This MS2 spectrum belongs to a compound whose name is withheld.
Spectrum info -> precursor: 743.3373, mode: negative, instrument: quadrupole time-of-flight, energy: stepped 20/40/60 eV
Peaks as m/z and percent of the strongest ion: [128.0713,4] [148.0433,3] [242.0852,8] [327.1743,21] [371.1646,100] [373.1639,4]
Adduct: [2M-H]-. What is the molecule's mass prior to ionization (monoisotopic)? 372.1719. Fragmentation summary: 371.1646 C17H27N2O5S-; 327.1743 C16H27N2O3S-; 242.0852 C11H16NO3S-; 128.0713 C6H10NO2-. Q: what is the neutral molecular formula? C17H28N2O5S. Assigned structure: C1C(S(=O)(=O)N2CCCC(C(=O)O)C2)CCCN1C(=O)C1CCCC1.
